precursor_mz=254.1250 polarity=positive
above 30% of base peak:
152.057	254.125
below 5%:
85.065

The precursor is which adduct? [M+H]+. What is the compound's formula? C10H15N5O3. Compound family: Organoheterocyclic compounds / Imidazopyrimidines. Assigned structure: Nc1nc(=O)c2ncn(CC(CO)CCO)c2[nH]1. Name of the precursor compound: Omaciclovir. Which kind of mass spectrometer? Orbitrap ID-X. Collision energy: 20% (normalized).
